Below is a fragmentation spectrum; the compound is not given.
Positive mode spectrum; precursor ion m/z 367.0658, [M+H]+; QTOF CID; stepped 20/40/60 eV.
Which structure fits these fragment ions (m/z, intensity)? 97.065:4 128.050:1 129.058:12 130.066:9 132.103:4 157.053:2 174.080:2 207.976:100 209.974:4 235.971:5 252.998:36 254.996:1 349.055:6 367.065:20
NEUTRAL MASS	366.0579
PRECURSOR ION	C16H20BrN2O3+
FRAGMENTS	252.998 C10H10BrN2O+, 207.976 C9H7BrN+, 129.058 C9H7N+
DIAGNOSTIC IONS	130.066 = indolylmethyl (quinolinium)
FORMULA	C16H19BrN2O3
RDBE	8
GROUPS	amide; alcohol; benzene ring; indole; aryl bromide
SMILES	O=C(Cc1c[nH]c2cc(Br)ccc12)NC1(CO)CCOCC1
